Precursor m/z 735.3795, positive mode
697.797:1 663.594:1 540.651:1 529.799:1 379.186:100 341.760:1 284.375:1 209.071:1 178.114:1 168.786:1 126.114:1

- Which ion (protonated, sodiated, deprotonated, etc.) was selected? [2M+Na]+
- If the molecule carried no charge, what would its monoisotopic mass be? 356.1961
- Write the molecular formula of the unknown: C18H24N6O2
- Structure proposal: Cc1c(C(=O)N2CCC(c3cc(O)nc(N4CCCC4)n3)C2)cnn1C
- Instrument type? Bruker timsTOF Pro 2
- Energy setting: 20/40/60 eV combined
- CCS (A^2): 273.6
